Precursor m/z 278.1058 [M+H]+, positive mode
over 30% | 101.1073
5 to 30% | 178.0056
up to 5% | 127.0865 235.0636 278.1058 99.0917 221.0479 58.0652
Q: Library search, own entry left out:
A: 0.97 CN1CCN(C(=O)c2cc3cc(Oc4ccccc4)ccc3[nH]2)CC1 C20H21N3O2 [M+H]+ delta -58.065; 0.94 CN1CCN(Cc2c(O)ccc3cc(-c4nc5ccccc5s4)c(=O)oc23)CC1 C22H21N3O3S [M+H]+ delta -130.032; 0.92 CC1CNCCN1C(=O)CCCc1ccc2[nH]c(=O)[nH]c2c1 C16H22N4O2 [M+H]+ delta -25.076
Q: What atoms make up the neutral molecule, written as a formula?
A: C14H16ClN3O
Q: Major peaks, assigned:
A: 178.0056 C9H5ClNO+; 127.0865 C6H11N2O+; 101.1073 C5H13N2+
Q: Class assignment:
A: Indoles and derivatives / Indolecarboxylic acids and derivatives
Q: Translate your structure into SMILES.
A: CN1CCN(C(=O)c2cc3cc(Cl)ccc3[nH]2)CC1
Q: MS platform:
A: Orbitrap ID-X
Q: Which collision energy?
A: NCE 30
